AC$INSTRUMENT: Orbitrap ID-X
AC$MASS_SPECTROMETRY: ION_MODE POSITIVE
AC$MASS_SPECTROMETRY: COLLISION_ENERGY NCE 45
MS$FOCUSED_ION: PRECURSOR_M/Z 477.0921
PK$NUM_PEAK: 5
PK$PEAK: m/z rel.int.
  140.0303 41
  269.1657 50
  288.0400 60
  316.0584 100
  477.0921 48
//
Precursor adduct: [M+H]+. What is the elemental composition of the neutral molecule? C25H15ClF2N4O2. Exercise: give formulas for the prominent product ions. 140.0303 C7H4F2N+. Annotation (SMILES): O=C(O)c1ccc(Nc2ncc3c(n2)-c2ccc(Cl)cc2C(c2c(F)cccc2F)=NC3)cc1.
